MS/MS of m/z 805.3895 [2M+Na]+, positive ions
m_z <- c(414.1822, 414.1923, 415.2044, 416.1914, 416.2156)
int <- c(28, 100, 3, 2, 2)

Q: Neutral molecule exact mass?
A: 391.2008
Q: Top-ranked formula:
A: C22H25N5O2
Q: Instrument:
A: Bruker timsTOF Pro 2
Q: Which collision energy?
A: 40 eV
Q: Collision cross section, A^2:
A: 280.5
